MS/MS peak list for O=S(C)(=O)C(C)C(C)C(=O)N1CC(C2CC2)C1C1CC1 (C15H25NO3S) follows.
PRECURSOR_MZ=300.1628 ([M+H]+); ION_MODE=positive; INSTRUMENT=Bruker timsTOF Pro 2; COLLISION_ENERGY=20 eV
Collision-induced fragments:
Mass	Int.	annotation
77.039	0.02	C6H5+
79.055	0.12	C6H7+
83.050	0.66	C5H7O+
84.081	0.02	C5H10N+
93.070	0.27	C7H9+
95.088	0.03
121.102	0.14	C9H13+
138.128	0.44	C9H16N+
163.043	1.00	C6H11O3S+
180.067	0.03
192.069	0.09	C7H14NO3S+
220.170	0.08	C14H22NO+
300.162	0.12	C15H26NO3S+
CCS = 168.1
